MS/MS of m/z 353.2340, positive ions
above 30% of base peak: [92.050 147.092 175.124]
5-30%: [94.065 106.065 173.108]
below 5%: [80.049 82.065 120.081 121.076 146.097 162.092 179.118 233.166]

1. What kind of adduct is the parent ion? [M+H]+
2. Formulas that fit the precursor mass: C21H28N4O (+1.2 ppm), C18H29FN4O2 (-2.1 ppm), C11H26F2N10O (+2.3 ppm); 27 CHNOPSFCl formulas within 10 ppm
3. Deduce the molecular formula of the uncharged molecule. C21H28N4O
4. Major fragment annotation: 175.124 C11H15N2+, 173.108 C11H13N2+, 147.092 C9H11N2+, 120.081 C8H10N+, 106.065 C7H8N+, 94.065 C6H8N+, 92.050 C6H6N+, 82.065 C5H8N+
5. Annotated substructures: secondary amine, tertiary amine, pyridine, piperidine
6. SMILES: C1CN(Cc2cccnc2)CCC1NC1CCCOC1c1ccncc1
7. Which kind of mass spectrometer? Bruker timsTOF Pro 2
8. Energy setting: 40 eV
9. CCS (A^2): 180.2
